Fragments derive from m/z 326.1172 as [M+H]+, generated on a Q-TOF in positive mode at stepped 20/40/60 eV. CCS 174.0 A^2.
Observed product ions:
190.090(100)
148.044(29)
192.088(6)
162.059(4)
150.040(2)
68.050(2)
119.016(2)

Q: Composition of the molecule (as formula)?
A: C14H19N3O4S
Q: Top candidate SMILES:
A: C1CS(=O)(=O)CC1N(CCC)Cc1nc(-c2ccoc2)no1
Q: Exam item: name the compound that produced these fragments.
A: 3-({[3-(furan-3-yl)-1,2,4-oxadiazol-5-yl]methyl}(propyl)amino)-1lambda6-thiolane-1,1-dione
